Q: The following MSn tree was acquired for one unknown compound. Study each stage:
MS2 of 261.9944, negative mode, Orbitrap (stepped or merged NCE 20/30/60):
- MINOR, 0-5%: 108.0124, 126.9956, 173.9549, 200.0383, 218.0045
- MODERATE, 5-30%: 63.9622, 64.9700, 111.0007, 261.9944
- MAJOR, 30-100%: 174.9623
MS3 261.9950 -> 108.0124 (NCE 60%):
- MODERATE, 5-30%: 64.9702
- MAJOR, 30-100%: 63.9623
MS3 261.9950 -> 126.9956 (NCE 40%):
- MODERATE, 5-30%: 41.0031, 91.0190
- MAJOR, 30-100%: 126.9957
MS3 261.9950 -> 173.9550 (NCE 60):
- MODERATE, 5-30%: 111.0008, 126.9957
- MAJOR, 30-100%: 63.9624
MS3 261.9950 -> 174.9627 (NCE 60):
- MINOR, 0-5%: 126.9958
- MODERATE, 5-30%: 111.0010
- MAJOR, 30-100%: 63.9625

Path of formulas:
C9H9ClNO4S- -(C7H3ClO2)-> C2H6NO2S-
C9H9ClNO4S- -(C3H5NO3S)-> C6H4ClO-
C9H9ClNO4S- -(C3H6NO2)-> C6H3ClO2S-
C9H9ClNO4S- -(C3H5NO2)-> C6H4ClO2S-
Which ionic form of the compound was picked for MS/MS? [M-H]-
Anyone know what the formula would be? C9H10ClNO4S
Structure, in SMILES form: CN(C)S(=O)(=O)c1ccc(C(=O)O)cc1Cl
Exam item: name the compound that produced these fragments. 3-Chloro-4-(dimethylsulfamoyl)benzoic acid
